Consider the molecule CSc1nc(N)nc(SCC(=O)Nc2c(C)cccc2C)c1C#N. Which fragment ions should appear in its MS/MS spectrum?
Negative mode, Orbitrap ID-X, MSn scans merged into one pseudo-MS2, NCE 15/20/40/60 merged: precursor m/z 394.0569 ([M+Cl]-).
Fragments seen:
196.9958 100 C6H5N4S2-
358.0796 84 C16H16N5OS2-
284.0972 68 C14H14N5S-
65.0144 56
90.0097 53
163.0082 53 C6H3N4S-
236.0938 35
181.0187 28
